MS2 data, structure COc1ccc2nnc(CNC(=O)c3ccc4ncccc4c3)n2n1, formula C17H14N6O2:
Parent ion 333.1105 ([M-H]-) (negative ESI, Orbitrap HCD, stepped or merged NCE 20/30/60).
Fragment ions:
high (>30%): [333.110 [C17H13N6O2-], 301.084 [C16H9N6O-]]
mid (5-30%): [195.056, 146.047 [C6H4N5-], 79.006, 41.003 [C2HO-], 41.998 [CNO-], 149.046 [C6H5N4O-], 64.019, 106.017, 144.031 [C6H2N5-], 246.067]
low (<5%): [50.003, 196.051, 153.045 [C10H5N2-], 290.080, 302.091 [C16H10N6O-]]
